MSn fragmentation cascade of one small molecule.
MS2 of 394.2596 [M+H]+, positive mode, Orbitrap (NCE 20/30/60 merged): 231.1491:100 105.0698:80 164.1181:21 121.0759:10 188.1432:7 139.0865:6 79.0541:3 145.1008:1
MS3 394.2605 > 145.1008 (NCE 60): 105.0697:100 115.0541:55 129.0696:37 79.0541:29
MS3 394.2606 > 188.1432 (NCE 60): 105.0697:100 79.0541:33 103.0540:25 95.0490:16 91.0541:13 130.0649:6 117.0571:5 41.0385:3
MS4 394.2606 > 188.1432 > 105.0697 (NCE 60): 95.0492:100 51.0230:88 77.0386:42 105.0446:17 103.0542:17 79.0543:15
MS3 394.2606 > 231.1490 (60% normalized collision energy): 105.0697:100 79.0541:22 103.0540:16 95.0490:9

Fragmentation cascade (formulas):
C23H32N5O+ -(C12H19N5O)-> C11H13+
C23H32N5O+ -(C10H14N4O)-> C13H18N+ -(C5H9N)-> C8H9+
C23H32N5O+ -(C9H13N3)-> C14H19N2O+
Elemental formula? C23H31N5O. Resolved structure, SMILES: O=C(NC1CCN(CCc2ccccc2)CC1)N1CCN(c2ccccn2)CC1.
